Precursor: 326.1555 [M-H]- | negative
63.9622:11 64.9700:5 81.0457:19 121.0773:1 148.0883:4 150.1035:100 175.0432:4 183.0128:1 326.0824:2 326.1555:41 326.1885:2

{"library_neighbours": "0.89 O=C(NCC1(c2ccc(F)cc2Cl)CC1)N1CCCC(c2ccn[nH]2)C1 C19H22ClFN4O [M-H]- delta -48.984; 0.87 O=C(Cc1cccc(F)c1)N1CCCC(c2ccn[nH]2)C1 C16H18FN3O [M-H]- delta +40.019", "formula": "C15H25N3O3S", "smiles": "O=S(=O)(CCC1CCCOC1)N1CCCC(c2ccn[nH]2)C1", "instrument": "Orbitrap ID-X", "collision_energy": "NCE 20/30/60 merged"}
